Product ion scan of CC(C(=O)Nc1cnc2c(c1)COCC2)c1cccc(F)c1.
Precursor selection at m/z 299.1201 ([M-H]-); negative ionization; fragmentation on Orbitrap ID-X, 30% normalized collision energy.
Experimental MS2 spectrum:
m/z = 41.0028 | y = 3
m/z = 95.0297 | y = 4
m/z = 109.0454 | y = 4
m/z = 111.0246 | y = 3
m/z = 117.0342 | y = 5
m/z = 119.0297 | y = 5
m/z = 123.0611 | y = 100
m/z = 137.0403 | y = 8
m/z = 149.0716 | y = 6
m/z = 299.1200 | y = 19
